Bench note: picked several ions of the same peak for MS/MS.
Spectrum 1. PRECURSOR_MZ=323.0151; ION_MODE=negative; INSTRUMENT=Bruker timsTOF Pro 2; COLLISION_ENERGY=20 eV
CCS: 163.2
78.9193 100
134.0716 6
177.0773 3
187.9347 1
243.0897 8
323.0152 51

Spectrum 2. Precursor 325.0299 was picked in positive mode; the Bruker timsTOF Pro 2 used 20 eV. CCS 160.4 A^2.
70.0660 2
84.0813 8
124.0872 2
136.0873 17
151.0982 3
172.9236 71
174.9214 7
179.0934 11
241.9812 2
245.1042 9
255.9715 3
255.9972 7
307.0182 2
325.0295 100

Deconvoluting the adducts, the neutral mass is 324.0224 from 323.0151 as [M-H]-, 324.0226 from 325.0299 as [M+H]+.
1. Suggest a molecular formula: C12H13BrN4O2
2. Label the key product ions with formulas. from the [M-H]- precursor, 243.0897 C12H11N4O2-; 134.0716 C7H8N3-; 78.9193 Br-
3. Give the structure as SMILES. O=C(c1ccoc1Br)N1CCCCC1c1nc[nH]n1
